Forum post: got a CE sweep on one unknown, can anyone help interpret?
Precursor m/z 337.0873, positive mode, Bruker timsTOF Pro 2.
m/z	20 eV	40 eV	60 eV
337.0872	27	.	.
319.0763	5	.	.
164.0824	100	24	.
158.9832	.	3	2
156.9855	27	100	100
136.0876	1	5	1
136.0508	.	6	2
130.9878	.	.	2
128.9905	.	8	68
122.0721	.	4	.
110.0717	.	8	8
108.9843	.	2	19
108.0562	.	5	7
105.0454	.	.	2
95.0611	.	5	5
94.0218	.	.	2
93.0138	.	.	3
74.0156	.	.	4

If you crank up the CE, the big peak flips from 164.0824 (C8H10N3O+) to 156.9855 (C7H3ClFO+).
Adduct: [M+H]+
Formula: C15H14ClFN4O2
Smiles: Cn1cc(N2CCC(NC(=O)c3c(F)cccc3Cl)C2=O)cn1
Name: 2-chloro-6-fluoro-N-[1-(1-methyl-1H-pyrazol-4-yl)-2-oxopyrrolidin-3-yl]benzamide
